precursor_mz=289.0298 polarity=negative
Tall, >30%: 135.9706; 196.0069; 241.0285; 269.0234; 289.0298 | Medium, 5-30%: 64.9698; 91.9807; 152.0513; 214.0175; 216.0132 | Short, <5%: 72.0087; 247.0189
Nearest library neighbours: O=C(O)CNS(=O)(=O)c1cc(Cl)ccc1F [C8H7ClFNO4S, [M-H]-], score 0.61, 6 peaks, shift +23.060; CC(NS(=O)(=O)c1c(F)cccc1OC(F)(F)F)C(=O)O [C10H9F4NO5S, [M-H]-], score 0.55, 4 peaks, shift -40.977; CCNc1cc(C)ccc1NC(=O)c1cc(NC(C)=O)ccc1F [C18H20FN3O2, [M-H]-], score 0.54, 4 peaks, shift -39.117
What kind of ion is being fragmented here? [M-H]-
Possible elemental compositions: C12H8FN4O2P (+0.6 ppm), C10H11FN2O5S (-0.7 ppm), C8H13F2O7P (+1.3 ppm), C14H6N6S (-1.3 ppm), C16H7ClN4 (+4.0 ppm); 30 CHNOPSFCl formulas within 5 ppm
From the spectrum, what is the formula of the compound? C10H11FN2O5S
Main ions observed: 269.0234 C10H9N2O5S-; 241.0285 C9H9N2O4S-; 214.0175 C8H8NO4S-; 196.0069 C8H6NO3S-; 152.0513 C8H7FNO-; 135.9706 C2H2NO4S-; 91.9807 CH2NO2S-; 64.9698 HO2S-
Observed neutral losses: FH (hydrogen fluoride) to 269.0234
Which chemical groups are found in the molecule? carboxylic acid; amide; sulfonamide; benzene ring; aryl fluoride
SMILES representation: C(NS(=O)(=O)c1ccc(NC(C)=O)cc1F)C(=O)O
Which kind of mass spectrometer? Orbitrap ID-X
CE: 15% (normalized)
